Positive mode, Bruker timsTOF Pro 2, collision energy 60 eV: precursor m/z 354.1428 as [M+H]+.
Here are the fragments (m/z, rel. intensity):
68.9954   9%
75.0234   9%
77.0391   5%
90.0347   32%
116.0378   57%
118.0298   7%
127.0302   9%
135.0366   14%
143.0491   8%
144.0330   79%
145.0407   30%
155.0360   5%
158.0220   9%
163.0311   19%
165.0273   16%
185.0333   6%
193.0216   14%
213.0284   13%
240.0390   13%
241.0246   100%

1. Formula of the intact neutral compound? C17H18F3N3O2
2. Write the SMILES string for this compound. CC(C)N(C(=O)c1ccc(-c2noc(C(F)(F)F)n2)cc1)C1CCC1
